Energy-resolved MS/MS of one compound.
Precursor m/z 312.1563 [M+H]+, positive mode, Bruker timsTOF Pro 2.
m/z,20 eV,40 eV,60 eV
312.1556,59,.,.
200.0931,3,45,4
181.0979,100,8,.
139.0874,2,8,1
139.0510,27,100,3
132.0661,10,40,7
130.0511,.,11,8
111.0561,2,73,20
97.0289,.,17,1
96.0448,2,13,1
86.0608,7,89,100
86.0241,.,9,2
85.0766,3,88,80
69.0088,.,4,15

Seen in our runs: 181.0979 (C9H13N2O2+) tops the low-energy scan, 86.0608 (C4H8NO+) tops the high-energy scan.
Which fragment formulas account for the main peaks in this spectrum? 200.0931 C9H14NO4+, 181.0979 C9H13N2O2+, 139.0510 C6H7N2O2+, 132.0661 C5H10NO3+, 130.0511 C5H8NO3+, 111.0561 C5H7N2O+, 97.0289 C5H5O2+, 96.0448 C5H6NO+
Formula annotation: C14H21N3O5
Library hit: 4-[4-(3-propyl-1,2,4-oxadiazol-5-yl)butanoyl]morpholine-2-carboxylic acid
Which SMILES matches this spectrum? C(CC)c1noc(CCCC(=O)N2CCOC(C(=O)O)C2)n1
